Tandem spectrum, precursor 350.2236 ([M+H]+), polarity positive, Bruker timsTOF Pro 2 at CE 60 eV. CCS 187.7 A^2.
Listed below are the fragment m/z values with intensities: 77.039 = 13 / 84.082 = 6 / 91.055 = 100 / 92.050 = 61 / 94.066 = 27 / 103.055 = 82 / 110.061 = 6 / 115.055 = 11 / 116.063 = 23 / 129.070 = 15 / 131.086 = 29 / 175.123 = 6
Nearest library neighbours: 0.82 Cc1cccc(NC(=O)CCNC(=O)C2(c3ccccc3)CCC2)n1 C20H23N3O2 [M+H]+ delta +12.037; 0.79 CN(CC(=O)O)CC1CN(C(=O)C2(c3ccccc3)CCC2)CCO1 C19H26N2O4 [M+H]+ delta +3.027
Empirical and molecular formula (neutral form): C22H27N3O
Interpreted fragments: 131.086 C10H11+, 129.070 C10H9+, 116.063 C9H8+, 103.055 C8H7+, 94.066 C6H8N+, 92.050 C6H6N+, 91.055 C7H7+, 77.039 C6H5+
Characteristic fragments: 84.082 = tetrahydropyridinium (piperidine type), 77.039 = phenyl
Which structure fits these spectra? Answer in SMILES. n1cccc(CN2CCCC(C(=O)NC3(c4ccccc4)CCC3)C2)c1
